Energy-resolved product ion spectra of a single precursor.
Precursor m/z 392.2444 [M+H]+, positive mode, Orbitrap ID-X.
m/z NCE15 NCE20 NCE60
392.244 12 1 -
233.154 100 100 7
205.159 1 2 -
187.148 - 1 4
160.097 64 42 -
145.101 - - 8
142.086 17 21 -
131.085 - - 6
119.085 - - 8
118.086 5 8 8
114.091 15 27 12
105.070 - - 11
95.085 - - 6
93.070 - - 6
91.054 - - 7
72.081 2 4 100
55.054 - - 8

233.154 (C15H21O2+) is most intense at low collision energy but is overtaken by 72.081 (C4H10N+) at high collision energy.
- Assign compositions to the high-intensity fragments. 233.154 C15H21O2+, 160.097 C7H14NO3+, 142.086 C7H12NO2+, 114.091 C6H12NO+, 105.070 C8H9+, 72.081 C4H10N+
- Formula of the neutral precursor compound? C22H33NO5
- Pathway/superclass/class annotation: Terpenoids > Sesquiterpenoids
- Name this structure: Berkedrimane A
- Propose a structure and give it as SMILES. CC(=O)NC(C(=O)OC1CCC(C)(C)C2CC=C3C(=O)OCC3C12C)C(C)C
